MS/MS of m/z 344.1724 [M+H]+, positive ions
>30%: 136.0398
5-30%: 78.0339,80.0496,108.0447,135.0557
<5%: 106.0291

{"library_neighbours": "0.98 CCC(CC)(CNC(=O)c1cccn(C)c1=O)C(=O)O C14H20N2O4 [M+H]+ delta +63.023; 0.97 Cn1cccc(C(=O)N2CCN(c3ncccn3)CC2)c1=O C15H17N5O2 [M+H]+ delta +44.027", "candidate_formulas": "C14H30FNO3S2 (0.0 ppm), C17H21N5O3 (+2.0 ppm), C12H27FN3O5P (-6.2 ppm), C11H26ClN5O5 (+8.4 ppm), C22H21N3O (-9.7 ppm); 42 CHNOPSFCl formulas within 10 ppm", "formula": "C17H21N5O3", "fragments": "136.0398 C7H6NO2+, 108.0447 C6H6NO+, 78.0339 C5H4N+", "smiles": "n1c(OC)cc(C)nc1N1CCN(C(=O)c2cccn(C)c2=O)CC1", "instrument": "Bruker timsTOF Pro 2", "collision_energy": "60 eV", "ccs": "174.1"}
